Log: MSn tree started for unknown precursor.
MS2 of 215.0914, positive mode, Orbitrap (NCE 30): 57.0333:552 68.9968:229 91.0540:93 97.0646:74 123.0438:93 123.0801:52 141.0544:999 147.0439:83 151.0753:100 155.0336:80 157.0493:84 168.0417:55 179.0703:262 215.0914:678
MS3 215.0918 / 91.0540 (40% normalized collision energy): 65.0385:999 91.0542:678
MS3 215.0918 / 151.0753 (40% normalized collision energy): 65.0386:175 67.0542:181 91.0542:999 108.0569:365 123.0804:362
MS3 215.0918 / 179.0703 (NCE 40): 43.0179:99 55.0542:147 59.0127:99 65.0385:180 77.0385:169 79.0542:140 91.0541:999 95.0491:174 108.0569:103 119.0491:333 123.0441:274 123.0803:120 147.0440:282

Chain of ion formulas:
C10H15O5+, minus CH4O3 gives C9H11O2+
C10H15O5+, minus H4O2 gives C10H11O3+
ADDUCT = [M+H]+
FORMULA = C10H14O5
CLASS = Pyranones and derivatives
NP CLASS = Polyketides > Cyclic polyketides
NAME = (-)-annularin C
SMILES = CCC(O)c1oc(=O)cc(OC)c1CO
